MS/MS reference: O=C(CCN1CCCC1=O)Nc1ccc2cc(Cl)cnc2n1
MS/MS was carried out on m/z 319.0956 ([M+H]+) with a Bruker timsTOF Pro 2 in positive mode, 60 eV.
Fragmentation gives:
strong (>30%): 98.0604 163.0060 180.0327
medium (5-30%): 69.0343 70.0659
weak (<5%): 68.0497 86.0604 135.9951 181.0166 192.0321
CCS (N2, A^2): 171.1
